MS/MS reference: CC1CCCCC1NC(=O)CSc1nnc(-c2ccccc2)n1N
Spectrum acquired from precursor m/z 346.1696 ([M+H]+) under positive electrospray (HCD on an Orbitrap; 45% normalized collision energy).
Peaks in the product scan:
55.0539 6
58.0284 4
97.1008 5
104.0487 6
131.0599 20
159.0551 7
161.0818 13
192.0455 6
205.0542 17
232.0652 8
233.0492 100
250.0757 11
